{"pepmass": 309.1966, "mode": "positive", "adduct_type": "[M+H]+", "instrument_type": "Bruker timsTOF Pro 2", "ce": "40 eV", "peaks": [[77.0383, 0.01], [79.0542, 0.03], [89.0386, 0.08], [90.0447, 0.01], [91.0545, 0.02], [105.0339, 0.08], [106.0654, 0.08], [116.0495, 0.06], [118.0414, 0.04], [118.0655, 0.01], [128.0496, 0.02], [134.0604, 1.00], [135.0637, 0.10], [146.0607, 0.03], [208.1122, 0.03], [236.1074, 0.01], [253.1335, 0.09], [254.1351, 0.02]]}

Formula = C20H24N2O
Name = 1-[4-(5-tert-butyl-2,3-dihydro-1H-indole-1-carbonyl)phenyl]methanamine
Smiles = CC(C)(C)c1ccc2c(c1)CCN2C(=O)c1ccc(CN)cc1
